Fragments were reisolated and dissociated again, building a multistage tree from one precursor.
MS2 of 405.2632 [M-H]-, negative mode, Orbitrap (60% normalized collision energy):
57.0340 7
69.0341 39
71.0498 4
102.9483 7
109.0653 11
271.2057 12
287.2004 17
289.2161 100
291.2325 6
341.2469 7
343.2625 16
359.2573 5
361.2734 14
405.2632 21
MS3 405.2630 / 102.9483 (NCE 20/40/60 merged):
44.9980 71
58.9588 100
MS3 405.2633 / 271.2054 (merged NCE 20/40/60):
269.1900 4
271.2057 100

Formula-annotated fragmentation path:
C24H37O5-, minus C5H10O4 gives C19H27O-
FORMULA: C24H38O5
CLASS: Bile acids, alcohols and derivatives
SMILES: C12CCC(C(C)CCC(=O)O)C1(C)C(O)CC1C2C(O)CC2CC(=O)CCC21C
NAME: 7 alpha,12alpha-Dihydroxy-3-ketocholanic acid
